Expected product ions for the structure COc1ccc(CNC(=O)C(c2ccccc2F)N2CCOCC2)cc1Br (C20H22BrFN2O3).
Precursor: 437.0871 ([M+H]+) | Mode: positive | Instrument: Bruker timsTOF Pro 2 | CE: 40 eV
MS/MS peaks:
High [above 30% of base peak]:
194.098 [C11H13FNO+],198.976 [C8H8BrO+]
Mid [5-30%]:
292.998
Low [below 5%]:
109.045 [C7H6F+],213.987,123.061
CCS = 194.1
